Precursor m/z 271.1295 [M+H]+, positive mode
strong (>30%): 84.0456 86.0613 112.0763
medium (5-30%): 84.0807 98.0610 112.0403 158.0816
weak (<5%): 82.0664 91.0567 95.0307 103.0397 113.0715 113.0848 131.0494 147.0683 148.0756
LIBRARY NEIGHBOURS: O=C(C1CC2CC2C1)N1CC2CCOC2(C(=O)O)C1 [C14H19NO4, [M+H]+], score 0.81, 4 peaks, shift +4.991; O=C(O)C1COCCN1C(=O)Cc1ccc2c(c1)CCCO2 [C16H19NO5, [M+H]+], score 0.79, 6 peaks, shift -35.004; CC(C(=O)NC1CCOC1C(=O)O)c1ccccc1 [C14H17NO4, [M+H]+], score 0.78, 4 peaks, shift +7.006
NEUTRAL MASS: 270.1216
FORMULA: C12H18N2O5
FRAGMENTS: 112.0763 C6H10NO+, 86.0613 C4H8NO+, 84.0456 C4H6NO+
SMILES: CCN1CC(C(=O)N2CCOC(C(=O)O)C2)CC1=O
NAME: 4-(1-ethyl-5-oxopyrrolidine-3-carbonyl)morpholine-2-carboxylic acid
INSTRUMENT: Bruker timsTOF Pro 2
COLLISION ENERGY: 60 eV
CCS: 160.3
